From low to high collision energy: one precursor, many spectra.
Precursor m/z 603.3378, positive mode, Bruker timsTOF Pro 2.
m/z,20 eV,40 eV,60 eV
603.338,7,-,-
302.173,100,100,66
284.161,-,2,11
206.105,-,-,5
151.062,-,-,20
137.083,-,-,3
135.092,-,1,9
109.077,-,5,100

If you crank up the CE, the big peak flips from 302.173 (C14H20N7O+) to 109.077 (C6H9N2+).
{"adduct": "[2M+H]+", "fragments": "302.173 C14H20N7O+; 284.161 C14H18N7+; 151.062 C6H7N4O+; 109.077 C6H9N2+", "formula": "C14H19N7O", "smiles": "Cn1ncc2c1CCCN(C(=O)c1nc3n(n1)CCCN3)C2"}
